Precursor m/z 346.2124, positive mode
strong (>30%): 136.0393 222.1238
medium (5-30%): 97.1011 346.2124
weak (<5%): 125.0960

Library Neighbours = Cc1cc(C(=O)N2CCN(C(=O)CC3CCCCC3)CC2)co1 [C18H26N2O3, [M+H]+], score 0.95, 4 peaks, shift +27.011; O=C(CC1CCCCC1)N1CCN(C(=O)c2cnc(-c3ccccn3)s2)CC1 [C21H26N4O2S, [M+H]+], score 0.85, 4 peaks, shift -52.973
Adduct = [M+H]+
Formula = C19H27N3O3
Fragments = 222.1238 C11H16N3O2+, 136.0393 C7H6NO2+, 97.1011 C7H13+
Smiles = COc1ncccc1C(=O)N1CCN(C(=O)CC2CCCCC2)CC1
Instrument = Orbitrap ID-X
Collision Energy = NCE 20%
